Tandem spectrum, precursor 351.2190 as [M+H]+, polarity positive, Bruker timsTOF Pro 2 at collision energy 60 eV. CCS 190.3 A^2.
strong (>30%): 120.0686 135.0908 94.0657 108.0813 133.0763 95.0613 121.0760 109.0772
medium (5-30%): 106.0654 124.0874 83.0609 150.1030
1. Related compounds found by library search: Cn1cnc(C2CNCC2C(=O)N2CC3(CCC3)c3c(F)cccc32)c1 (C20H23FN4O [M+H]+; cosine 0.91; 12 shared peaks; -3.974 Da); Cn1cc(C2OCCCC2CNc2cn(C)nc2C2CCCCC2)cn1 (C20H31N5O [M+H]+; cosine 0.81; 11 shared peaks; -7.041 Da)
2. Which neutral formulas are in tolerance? C21H26N4O (+3.0 ppm), C11H24F2N10O (+4.2 ppm), C16H32FN2O3P (-5.0 ppm), C14H23FN10 (+7.4 ppm), C14H31N4O4P (+9.8 ppm); 27 CHNOPSFCl formulas within 10 ppm
3. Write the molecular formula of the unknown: C21H26N4O
4. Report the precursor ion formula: C21H27N4O+
5. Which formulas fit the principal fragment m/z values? 135.0908 C8H11N2+; 133.0763 C8H9N2+; 120.0686 C7H8N2+; 108.0813 C7H10N+; 94.0657 C6H8N+
6. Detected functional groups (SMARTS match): amide; secondary amine; benzene ring; pyrrolidine; imidazole
7. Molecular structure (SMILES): Cn1cnc(C2CNCC2C(=O)N2CC3(CCCC3)c3ccccc32)c1
